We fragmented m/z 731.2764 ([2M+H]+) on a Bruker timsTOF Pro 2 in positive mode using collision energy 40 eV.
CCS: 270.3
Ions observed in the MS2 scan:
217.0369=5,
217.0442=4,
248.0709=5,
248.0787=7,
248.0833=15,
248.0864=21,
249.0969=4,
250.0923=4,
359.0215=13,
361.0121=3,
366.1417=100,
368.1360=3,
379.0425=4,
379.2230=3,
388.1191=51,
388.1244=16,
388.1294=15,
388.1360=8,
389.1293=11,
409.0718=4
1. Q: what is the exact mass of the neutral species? 365.1351
2. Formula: C18H18F3N3O2
3. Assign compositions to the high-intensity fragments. 248.0833 C12H11FN3O2+
4. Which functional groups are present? amide; benzene ring; aryl fluoride
5. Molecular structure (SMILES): CN(C(=O)c1ccc(=O)n(-c2ccccc2F)n1)C1CCC(F)(F)CC1
